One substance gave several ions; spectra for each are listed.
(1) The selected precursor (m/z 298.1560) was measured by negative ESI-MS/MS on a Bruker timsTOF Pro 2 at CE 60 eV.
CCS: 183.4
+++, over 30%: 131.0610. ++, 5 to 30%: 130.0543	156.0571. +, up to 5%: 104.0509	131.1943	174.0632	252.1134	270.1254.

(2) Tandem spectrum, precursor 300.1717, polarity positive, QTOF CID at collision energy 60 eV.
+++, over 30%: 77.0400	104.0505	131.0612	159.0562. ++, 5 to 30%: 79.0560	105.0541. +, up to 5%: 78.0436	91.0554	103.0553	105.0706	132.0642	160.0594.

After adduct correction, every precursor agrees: 299.1633 from 298.1560 as [M-H]-, 299.1644 from 300.1717 as [M+H]+.
Formula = C17H21N3O2
Fragments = from the [M-H]- precursor, 156.0571 C9H6N3-, 131.0610 C8H7N2-, 130.0543 C8H6N2-
Smiles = Cc1cc(C(=O)N2CCC(O)C23CCCC3)c2n[nH]cc2c1
